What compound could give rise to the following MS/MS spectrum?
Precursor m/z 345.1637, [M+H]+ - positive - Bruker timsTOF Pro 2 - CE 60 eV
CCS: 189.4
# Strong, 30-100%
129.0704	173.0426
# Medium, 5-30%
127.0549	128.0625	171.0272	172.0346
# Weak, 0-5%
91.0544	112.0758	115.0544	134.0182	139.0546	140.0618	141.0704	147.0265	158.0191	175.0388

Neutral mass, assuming [M+H]+: 345.1637 - 1.0073 = 344.1564 Da.
10 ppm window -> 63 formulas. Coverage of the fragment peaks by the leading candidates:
C10H26FN6O2PS +1.3 ppm, 89%
C19H24N2O2S +1.7 ppm, 99%
C11H20N8O5 +2.2 ppm, 93%
C12H21FN8OS +6.2 ppm, 92%
Scoring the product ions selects C19H24N2O2S (mass error +1.7 ppm, RDBE 9).
Major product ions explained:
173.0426 C11H9S+, loss of C8H16N2O2
172.0346 C11H8S+, loss of C8H17N2O2
171.0272 C11H7S+, loss of C8H18N2O2
Substructure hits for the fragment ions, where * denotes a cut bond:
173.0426 *C(c1ccccc1)c1cccs1
172.0346 *C(c1ccccc1)c1cccs1
171.0272 *C(c1ccccc1)c1cccs1
The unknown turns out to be 2-(2,6-dimethylmorpholin-4-yl)-N-[phenyl(thiophen-2-yl)methyl]acetamide; its formula is C19H24N2O2S and its SMILES is c1ccc(C(NC(=O)CN2CC(C)OC(C)C2)c2cccs2)cc1.
The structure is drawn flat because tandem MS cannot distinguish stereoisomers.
